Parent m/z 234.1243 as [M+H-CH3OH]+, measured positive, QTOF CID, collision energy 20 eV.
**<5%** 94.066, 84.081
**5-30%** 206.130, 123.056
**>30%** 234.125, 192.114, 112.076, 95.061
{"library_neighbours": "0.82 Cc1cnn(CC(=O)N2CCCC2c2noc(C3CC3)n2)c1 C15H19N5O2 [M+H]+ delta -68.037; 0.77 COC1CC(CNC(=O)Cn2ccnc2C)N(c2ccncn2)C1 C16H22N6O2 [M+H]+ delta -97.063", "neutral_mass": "265.1426", "candidate_formulas": "C13H19N3O3 (+2.3 ppm), C11H24NO4P (-4.0 ppm), C13H22ClF2N (+8.9 ppm); 10 CHNOPSFCl formulas within 10 ppm", "formula": "C13H19N3O3", "precursor_ion": "C12H16N3O2+", "smiles": "COC(C(=O)N1CCC2CC2(O)C1)c1cnn(C)c1"}
